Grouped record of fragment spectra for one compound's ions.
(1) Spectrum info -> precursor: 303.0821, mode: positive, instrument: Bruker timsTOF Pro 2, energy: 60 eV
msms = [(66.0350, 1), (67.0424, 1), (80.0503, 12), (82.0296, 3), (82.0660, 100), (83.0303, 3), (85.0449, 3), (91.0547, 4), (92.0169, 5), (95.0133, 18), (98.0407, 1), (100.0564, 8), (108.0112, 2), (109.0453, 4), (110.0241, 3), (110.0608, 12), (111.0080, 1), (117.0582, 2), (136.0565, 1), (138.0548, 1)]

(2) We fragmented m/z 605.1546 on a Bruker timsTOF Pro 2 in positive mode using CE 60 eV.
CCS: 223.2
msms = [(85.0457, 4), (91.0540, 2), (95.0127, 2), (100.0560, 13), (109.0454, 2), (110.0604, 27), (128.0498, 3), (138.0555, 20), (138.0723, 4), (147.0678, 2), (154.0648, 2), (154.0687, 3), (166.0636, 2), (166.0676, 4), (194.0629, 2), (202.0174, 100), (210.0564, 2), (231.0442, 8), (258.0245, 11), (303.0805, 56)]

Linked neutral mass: 302.0748 from 303.0821 as [M+H]+; 302.0737 from 605.1546 as [2M+H]+
{"formula": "C12H15FN2O4S", "fragments": "from the [M+H]+ precursor, 100.0564 C5H7FN+, 95.0133 C5H3O2+, 92.0169 C2H6NOS+, 85.0449 C5H6F+, 82.0660 C5H8N+", "name": "5-(5-fluoro-1,2,3,6-tetrahydropyridine-1-carbonyl)-N,N-dimethylfuran-2-sulfonamide", "smiles": "CN(C)S(=O)(=O)c1ccc(C(=O)N2CCC=C(F)C2)o1"}
